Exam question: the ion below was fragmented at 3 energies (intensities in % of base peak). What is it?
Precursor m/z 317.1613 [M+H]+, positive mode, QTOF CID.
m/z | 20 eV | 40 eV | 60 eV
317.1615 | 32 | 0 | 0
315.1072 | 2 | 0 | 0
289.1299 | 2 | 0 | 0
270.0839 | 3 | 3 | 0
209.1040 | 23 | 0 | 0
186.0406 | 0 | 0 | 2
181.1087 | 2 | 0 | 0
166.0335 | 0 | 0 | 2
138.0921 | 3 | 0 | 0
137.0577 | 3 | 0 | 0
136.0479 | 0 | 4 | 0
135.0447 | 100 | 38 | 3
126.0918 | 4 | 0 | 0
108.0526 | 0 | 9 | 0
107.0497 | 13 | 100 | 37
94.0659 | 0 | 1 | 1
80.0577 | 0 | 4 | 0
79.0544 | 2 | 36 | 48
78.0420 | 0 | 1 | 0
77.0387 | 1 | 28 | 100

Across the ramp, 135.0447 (C8H7O2+) is the base peak at the low end and 77.0387 (C6H5+) at the high end.
So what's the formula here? C16H20N4O3. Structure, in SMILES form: o1ccc(C(=O)N2CC(OC)C(c3cn(C)nn3)C2)c1C1CC1.
